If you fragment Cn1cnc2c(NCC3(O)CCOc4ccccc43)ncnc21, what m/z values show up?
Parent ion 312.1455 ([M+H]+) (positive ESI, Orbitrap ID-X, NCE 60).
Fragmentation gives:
91.0539:7 108.0553:7 115.0539:27 117.0695:71 133.0506:8 145.0644:63 150.0771:100 155.0600:5
